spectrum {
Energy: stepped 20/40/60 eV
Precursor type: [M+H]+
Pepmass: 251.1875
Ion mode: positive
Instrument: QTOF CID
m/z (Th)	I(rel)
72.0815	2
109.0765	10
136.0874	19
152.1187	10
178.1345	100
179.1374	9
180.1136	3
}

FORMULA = C13H22N4O
GROUPS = amide, tertiary amine, pyrazole
SMILES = CCCN1CCc2c(cnn2C)C1C(=O)N(C)C
NAME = N,N,1-trimethyl-5-propyl-1H,4H,5H,6H,7H-pyrazolo[4,3-c]pyridine-4-carboxamide
